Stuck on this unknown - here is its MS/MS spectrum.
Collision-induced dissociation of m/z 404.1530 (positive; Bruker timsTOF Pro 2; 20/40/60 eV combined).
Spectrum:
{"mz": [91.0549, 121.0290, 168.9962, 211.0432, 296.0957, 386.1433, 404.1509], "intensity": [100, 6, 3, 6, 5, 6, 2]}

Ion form [M+H]+; neutral M computed as 404.1530 - 1.0073 = 403.1457.
124 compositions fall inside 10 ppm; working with C21H25NO5S (+0.9 ppm; RDBE 10).
Fragment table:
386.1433 C21H24NO4S+, loss of water (H2O)
296.0957 C14H18NO4S+, loss of C7H8O
211.0432 C10H11O3S+, loss of C11H15NO2
168.9962 C7H5O3S+, loss of C14H21NO2
91.0549 C7H7+, loss of C14H19NO5S; benzyl/tropylium
Proposed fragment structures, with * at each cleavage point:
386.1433 *C(=O)C(C)CN(Cc1ccccc1)C(=O)c1ccc(S(=O)(=O)C(C)C)cc1
296.0957 *C(=O)C(C)CN(*)C(=O)c1ccc(S(=O)(=O)C(C)C)cc1
211.0432 *C(=O)c1ccc(S(=O)(=O)C(C)C)cc1
168.9962 *C(=O)c1ccc(S(*)(=O)=O)cc1
On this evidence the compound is 3-{N-benzyl-1-[4-(propane-2-sulfonyl)phenyl]formamido}-2-methylpropanoic acid (C21H25NO5S), SMILES c1ccccc1CN(CC(C)C(=O)O)C(=O)c1ccc(S(=O)(=O)C(C)C)cc1.
